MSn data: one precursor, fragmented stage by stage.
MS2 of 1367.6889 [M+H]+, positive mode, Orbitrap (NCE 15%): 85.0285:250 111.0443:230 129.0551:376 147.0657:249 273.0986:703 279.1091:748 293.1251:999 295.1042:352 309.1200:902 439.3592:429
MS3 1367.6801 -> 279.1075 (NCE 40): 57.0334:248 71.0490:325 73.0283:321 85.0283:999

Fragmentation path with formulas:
C65H107O30+ -(C54H88O22)-> C11H19O8+
Formula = C65H106O30
Class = Lipids and lipid-like molecules > Prenol lipids
Smiles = CC1OC(OC2C(CO)OC(OCC3OC(OC(=O)C45CCC(C)(C)CC4C4=CCC6C7(C)CCC(OC8OCC(O)C(O)C8OC8OC(CO)C(O)C(O)C8OC8OC(C)C(O)C(O)C8O)C(C)(C)C7CCC6(C)C4(C)CC5)C(O)C(O)C3O)C(O)C2O)C(O)C(O)C1O
Name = Raddeanoside R8
